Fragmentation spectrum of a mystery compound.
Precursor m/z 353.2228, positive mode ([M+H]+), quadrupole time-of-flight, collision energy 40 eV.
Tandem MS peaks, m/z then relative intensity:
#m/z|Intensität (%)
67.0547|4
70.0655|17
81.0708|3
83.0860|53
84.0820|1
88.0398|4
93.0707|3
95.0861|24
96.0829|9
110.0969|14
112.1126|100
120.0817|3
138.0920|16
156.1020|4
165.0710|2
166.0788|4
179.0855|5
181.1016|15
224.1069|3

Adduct [M+H]+ -> M = 353.2228 - 1.0073 = 352.2155 Da
10 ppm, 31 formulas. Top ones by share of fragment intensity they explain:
C13H30FN6O2P +0.9 ppm, 93%
C22H28N2O2 +1.3 ppm, 97%
C12H26F2N8O2 +2.4 ppm, 95%
C18H24N8 +8.9 ppm, 94%
Record: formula C22H28N2O2; mass accuracy +1.3 ppm; RDBE 10; chosen by fragment support.
Key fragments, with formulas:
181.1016 C14H13+, loss of C8H16N2O2
179.0855 C14H11+, loss of C8H18N2O2
138.0920 C8H12NO+, loss of C14H17NO
112.1126 C7H14N+, loss of C15H15NO2
110.0969 C7H12N+, loss of C15H17NO2
96.0829 C6H10N+, loss of C16H19NO2
95.0861 C7H11+, loss of C15H18N2O2
83.0860 C6H11+, loss of C16H18N2O2
70.0655 C4H8N+, loss of C18H21NO2
Fragmentation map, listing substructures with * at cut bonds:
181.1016 *CCc1cccc(-c2ccccc2)c1
179.0855 *CCc1cccc(-c2ccccc2)c1
138.0920 *C(=O)N1CCCC(*)(C)CC1
112.1126 *N1CCCC(*)(C)CC1
Annotation: CC1(O)CCCN(C(=O)NCCc2cccc(-c3ccccc3)c2)CC1, C22H28N2O2
